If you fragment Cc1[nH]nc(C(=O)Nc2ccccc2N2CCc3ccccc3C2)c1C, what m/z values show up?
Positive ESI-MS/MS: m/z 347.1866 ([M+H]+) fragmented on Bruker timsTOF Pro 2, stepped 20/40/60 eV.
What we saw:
above 30% of base peak: 123.056 / 347.187 | 5-30%: 225.125 / 329.176 / 223.123 / 219.092 / 119.061 / 121.077 / 243.124 | below 5%: 117.070 / 115.055 / 213.114 / 107.061 / 221.107 / 182.084 / 125.069
CCS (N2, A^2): 182.7
